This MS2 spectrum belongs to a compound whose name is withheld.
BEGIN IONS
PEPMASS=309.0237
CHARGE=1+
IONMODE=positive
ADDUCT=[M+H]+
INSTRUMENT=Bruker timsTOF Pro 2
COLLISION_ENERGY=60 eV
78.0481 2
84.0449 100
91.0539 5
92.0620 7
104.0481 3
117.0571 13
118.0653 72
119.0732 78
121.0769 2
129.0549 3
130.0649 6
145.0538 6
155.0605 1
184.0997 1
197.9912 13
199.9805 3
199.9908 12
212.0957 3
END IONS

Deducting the [M+H]+ adduct from the precursor gives 309.0237 - 1.0073 = 308.0164 Da.
Allowing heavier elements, C13H13BrN2O2 fits at +1.2 ppm (RDBE 8).
Observed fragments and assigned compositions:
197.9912 C8H9BrN+, loss of C5H5NO2
119.0732 C8H9N+, loss of C5H5BrNO2
118.0653 C8H8N+, loss of C5H6BrNO2
117.0571 C8H7N+, loss of C5H7BrNO2
84.0449 C4H6NO+, loss of C9H8BrNO
We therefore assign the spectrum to O=C(C1CCC(=O)N1)N1CCc2ccc(Br)cc21, a compound of formula C13H13BrN2O2.
